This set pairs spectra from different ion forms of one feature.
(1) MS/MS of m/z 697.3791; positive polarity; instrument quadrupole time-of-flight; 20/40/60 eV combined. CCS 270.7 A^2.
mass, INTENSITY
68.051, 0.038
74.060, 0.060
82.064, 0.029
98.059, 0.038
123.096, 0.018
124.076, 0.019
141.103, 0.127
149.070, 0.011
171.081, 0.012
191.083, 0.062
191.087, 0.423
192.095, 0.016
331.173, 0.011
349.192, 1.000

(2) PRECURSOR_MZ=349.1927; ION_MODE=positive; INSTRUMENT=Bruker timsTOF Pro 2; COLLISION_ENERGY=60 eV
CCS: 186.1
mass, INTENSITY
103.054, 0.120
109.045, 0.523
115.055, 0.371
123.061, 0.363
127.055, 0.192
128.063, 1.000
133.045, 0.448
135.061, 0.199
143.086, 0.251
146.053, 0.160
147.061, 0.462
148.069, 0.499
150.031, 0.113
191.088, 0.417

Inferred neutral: 348.1859 from 697.3791 as [2M+H]+, 348.1854 from 349.1927 as [M+H]+
Predicted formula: C19H25FN2O3. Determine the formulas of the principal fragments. from the [M+H]+ precursor, 191.088 C12H12FO+, 148.069 C10H9F+, 147.061 C10H8F+, 128.063 C10H8+, 109.045 C7H6F+. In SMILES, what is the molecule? c1(C(=O)N2CC(O)C(CC(=O)NC)C2)ccc(F)c(CC=C(C)C)c1.
